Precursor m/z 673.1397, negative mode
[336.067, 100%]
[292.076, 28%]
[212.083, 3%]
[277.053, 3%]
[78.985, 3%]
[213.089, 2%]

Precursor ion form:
[2M-H]-
Provide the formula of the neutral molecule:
C14H15N3O5S
For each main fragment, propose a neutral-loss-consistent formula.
212.083 C12H10N3O-
Structure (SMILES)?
CS(=O)(=O)c1nc(C(=O)N2CCCC2C(=O)O)c2ccccn12
Instrument:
Bruker timsTOF Pro 2
Collision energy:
40 eV
CCS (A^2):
228.9
